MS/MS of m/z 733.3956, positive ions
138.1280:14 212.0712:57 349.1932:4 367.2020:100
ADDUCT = [2M+H]+
FORMULA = C22H26N2O3
FRAGMENTS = 367.2020 C22H27N2O3+, 212.0712 C13H10NO2+, 138.1280 C9H16N+
SMILES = O=C(c1cccc(OCc2cccnc2)c1)N1CCC(O)C2CCCCC21
NAME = 1-{3-[(pyridin-3-yl)methoxy]benzoyl}-decahydroquinolin-4-ol
INSTRUMENT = Bruker timsTOF Pro 2
COLLISION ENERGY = stepped 20/40/60 eV
CCS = 258.2
